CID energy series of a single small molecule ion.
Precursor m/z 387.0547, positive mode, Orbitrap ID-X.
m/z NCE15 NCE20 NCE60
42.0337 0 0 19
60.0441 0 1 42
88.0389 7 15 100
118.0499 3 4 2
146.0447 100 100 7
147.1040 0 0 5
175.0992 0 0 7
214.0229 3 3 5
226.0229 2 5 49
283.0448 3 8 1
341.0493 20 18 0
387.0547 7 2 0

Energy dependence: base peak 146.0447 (C5H8NO4+) at low CE -> 88.0389 (C3H6NO2+) at high CE.
- Adduct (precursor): [M+H]+
- Identify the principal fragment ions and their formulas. 341.0493 C14H18BrN2O3+; 226.0229 C10H13BrN+; 146.0447 C5H8NO4+; 88.0389 C3H6NO2+; 60.0441 C2H6NO+; 42.0337 C2H4N+
- Chemical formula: C15H19BrN2O5
- Report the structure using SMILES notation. Cc1cc(C)c(NC(=O)CN(CC(=O)O)CC(=O)O)c(C)c1Br
- Name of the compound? Mebrofenin
